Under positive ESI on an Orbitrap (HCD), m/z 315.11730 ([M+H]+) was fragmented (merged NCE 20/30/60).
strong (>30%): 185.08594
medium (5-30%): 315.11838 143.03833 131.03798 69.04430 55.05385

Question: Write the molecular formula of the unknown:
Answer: C10H18N8S2
Question: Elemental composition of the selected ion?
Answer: C10H19N8S2+
Question: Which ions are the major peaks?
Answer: 185.08594 C7H13N4S+; 143.03833 C4H7N4S+; 55.05385 C4H7+
Question: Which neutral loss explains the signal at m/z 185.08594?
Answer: C3H6N4S
Question: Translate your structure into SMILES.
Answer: n1nc(SCCCCSc2nnc(C)n2N)n(N)c1C
